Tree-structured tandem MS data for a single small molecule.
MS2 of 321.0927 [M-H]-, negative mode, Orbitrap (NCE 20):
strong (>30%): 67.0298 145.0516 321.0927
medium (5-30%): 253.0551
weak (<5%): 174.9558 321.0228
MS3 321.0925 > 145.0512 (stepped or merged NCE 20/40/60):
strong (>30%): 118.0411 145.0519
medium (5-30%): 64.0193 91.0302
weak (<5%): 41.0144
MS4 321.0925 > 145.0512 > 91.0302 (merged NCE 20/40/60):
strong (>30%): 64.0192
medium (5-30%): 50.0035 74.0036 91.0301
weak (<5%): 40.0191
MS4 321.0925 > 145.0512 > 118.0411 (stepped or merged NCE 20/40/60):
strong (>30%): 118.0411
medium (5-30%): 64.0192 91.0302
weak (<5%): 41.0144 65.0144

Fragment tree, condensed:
C16H13N6S- -(C9H8N2S)-> C7H5N4- -(C2H2N2)-> C5H3N2-
C16H13N6S- -(C9H8N2S)-> C7H5N4- -(CHN)-> C6H4N3-
Question: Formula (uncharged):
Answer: C16H14N6S
Question: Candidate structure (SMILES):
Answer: c1cnc2ncnc(NCC(c3ccsc3)n3cccn3)c2c1
